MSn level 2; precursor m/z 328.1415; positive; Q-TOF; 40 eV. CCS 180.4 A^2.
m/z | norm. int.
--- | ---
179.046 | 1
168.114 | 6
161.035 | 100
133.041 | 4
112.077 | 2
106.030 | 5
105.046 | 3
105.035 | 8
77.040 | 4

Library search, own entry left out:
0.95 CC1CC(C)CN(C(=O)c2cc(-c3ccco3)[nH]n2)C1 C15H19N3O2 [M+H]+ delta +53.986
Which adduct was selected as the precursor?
[M+H]+
Candidate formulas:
C8H19ClFN9O2 (+2.4 ppm), C16H17N5O3 (+3.3 ppm), C12H21F3N3O2P (+5.7 ppm), C13H18F5N3O (-8.5 ppm), C21H17N3O (-9.0 ppm); 40 CHNOPSFCl formulas within 10 ppm
Candidate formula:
C16H17N5O3
Unsaturation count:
11
Propose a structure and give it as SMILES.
Cc1noc(C2CCN(C(=O)c3cc(-c4ccco4)[nH]n3)CC2)n1
